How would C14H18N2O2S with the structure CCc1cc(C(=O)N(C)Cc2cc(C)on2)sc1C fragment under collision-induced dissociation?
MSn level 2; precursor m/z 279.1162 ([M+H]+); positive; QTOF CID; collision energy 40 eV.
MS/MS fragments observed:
productMz: 153.0376 i: 100 label: C8H9OS+
productMz: 91.0547 i: 8
productMz: 155.0343 i: 6
productMz: 110.0187 i: 2 label: C6H6S+
productMz: 97.0110 i: 2 label: C5H5S+
productMz: 81.0703 i: 2
Collision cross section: 164.2
